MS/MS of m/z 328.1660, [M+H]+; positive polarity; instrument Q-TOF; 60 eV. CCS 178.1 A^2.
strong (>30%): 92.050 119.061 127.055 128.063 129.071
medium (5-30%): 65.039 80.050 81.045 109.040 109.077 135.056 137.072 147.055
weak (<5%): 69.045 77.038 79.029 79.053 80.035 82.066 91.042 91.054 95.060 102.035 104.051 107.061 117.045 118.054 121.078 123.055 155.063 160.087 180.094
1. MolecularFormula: C18H21N3O3
2. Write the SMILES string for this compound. O=C(NCC1(O)Cc2ccccc2C1)c1c[nH]nc1C1CCOC1
